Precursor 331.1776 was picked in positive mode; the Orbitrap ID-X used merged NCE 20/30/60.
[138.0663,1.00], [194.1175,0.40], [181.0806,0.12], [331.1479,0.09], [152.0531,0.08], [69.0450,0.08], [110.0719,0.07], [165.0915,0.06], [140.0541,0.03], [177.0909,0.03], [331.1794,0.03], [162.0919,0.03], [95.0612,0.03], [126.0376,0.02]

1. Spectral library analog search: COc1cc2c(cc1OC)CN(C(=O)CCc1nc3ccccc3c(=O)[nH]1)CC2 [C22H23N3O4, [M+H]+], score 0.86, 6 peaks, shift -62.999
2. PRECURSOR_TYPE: [M+H]+
3. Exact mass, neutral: 330.1692
4. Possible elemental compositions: C9H24ClFN8O2 (+2.6 ppm), C17H22N4O3 (+3.4 ppm), C15H19FN8 (-4.1 ppm); 18 CHNOPSFCl formulas within 5 ppm
5. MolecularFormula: C17H22N4O3
6. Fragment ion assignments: 194.1175 C11H16NO2+, 138.0663 C6H8N3O+, 69.0450 C3H5N2+
7. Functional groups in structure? methoxy; urea; benzene ring; pyrazole
8. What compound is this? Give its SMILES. COc1cc2c(cc1OC)CN(C(=O)Nc1cc(C)nn1C)CC2
9. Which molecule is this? N-(1,3-dimethyl-1H-pyrazol-5-yl)-6,7-dimethoxy-1,2,3,4-tetrahydroisoquinoline-2-carboxamide
